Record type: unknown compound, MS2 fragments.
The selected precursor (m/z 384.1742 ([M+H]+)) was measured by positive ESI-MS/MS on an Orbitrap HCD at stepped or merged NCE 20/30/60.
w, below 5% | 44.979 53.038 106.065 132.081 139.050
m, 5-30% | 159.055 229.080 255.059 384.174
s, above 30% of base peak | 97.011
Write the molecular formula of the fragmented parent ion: C21H26N3O2S+. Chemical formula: C21H25N3O2S. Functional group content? amide; benzene ring; thiophene; imidazole. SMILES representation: Cc1nc2cc(C(=O)NC(C)C3CCCCO3)ccc2n1Cc1ccsc1.
